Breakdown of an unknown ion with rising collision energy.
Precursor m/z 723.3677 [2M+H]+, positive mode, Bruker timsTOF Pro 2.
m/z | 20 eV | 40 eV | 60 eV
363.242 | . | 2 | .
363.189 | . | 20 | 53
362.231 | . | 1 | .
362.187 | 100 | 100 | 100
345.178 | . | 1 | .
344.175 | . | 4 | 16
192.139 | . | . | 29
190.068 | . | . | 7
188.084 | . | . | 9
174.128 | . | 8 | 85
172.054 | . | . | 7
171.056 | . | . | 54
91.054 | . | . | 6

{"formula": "C22H23N3O2", "smiles": "O=C(c1c[nH]c(-c2ccccc2)n1)N1CCCC(CO)(c2ccccc2)C1"}
